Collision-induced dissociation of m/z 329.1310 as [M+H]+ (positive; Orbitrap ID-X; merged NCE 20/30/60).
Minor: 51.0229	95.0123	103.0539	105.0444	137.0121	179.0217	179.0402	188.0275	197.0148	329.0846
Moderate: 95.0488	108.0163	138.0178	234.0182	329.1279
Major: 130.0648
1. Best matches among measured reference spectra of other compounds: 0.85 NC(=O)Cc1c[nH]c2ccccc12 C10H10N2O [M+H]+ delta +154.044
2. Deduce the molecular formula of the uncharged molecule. C18H20N2O2S
3. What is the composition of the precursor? C18H21N2O2S+
4. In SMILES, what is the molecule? Cc1ccc(CNC(=O)CCSCc2c[nH]c3ccccc23)o1
